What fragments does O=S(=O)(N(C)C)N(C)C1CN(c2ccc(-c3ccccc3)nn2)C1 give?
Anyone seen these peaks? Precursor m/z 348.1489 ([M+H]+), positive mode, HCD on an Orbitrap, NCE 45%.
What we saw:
57.0571: 6 / 58.0650: 23 / 70.0649: 2 / 108.0112: 3 / 115.0541: 3 / 184.0869: 100 / 196.0869: 39 / 197.0946: 6 / 210.1026: 26 / 239.1292: 6 / 348.1488: 3
